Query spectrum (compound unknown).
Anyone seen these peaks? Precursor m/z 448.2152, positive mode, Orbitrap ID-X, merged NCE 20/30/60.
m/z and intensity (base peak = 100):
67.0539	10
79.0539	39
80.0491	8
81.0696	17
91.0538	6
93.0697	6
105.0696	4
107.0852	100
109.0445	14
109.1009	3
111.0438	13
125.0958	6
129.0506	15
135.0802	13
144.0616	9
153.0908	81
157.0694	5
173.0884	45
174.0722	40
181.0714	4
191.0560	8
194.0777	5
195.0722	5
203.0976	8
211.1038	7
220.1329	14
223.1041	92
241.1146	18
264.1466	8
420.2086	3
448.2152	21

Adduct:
[M+H]+
Give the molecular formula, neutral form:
C22H27F2N5O3
Structure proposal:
CC(F)(F)c1ccc(Cn2cc(CCNC(=O)C34CCC(C(=O)O)(CC3)CC4)nn2)nc1
